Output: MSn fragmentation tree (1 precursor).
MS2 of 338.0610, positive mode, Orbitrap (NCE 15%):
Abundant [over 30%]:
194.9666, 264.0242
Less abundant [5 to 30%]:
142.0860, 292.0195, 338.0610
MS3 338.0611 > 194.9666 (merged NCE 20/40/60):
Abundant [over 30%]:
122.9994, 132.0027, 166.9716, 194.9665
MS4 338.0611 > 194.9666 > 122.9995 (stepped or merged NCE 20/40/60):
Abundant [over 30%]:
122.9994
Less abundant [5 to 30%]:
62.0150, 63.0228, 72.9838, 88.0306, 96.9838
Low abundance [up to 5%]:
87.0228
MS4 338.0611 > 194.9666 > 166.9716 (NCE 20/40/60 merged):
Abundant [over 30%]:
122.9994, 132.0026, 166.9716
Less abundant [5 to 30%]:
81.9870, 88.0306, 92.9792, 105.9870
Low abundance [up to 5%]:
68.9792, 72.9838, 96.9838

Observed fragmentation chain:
C16H17ClNO3S+ -(C7H13NO2)-> C9H4ClOS+ -(CO)-> C8H4ClS+
Question: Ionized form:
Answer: [M+H]+
Question: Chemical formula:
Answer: C16H16ClNO3S
Question: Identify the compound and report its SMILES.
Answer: CCOC(=O)C1CCCN1C(=O)c1sc2ccccc2c1Cl
